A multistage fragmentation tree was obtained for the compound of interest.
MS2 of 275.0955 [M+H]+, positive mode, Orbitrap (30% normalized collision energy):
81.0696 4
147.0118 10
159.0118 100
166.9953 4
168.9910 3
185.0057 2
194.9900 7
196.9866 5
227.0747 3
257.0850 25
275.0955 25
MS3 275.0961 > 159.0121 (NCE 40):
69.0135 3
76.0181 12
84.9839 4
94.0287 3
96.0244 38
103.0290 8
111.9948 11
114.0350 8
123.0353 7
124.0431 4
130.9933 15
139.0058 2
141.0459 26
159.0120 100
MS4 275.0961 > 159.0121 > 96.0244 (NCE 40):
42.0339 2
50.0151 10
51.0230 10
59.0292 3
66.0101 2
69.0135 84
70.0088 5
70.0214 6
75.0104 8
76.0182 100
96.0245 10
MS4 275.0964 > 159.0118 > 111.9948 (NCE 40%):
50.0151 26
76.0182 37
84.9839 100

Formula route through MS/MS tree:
C12H17ClFN2O2+ -(C6H12O2)-> C6H5ClFN2+ -(CH2ClN)-> C5H3FN+
C12H17ClFN2O2+ -(C6H12O2)-> C6H5ClFN2+ -(CH2FN)-> C5H3ClN+
Anyone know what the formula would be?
C12H16ClFN2O2
Q: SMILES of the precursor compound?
OC1(CCNc2c(F)cncc2Cl)CCOCC1
